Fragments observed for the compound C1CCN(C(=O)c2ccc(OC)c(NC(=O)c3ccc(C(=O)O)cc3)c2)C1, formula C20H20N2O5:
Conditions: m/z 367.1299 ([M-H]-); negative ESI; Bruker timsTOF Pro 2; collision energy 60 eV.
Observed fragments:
msms = {
    108.0214: 19,
    133.0161: 34,
    134.0249: (18, "C7H4NO2-"),
    173.0361: (10, "C9H5N2O2-"),
    177.0312: 8,
    189.0306: (39, "C9H5N2O3-"),
    193.0526: 13,
    194.0617: (4, "C13H8NO-"),
    201.0659: 3,
    202.0746: 4,
    204.0883: 4,
    209.0480: 25,
    210.0561: (7, "C13H8NO2-"),
    211.0641: (37, "C13H9NO2-"),
    231.0774: (100, "C12H11N2O3-"),
    249.0672: (7, "C15H9N2O2-"),
    267.0794: (7, "C15H11N2O3-"),
    279.1141: (5, "C17H15N2O2-"),
    307.1091: (21, "C18H15N2O3-")
}
Collision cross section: 213.7
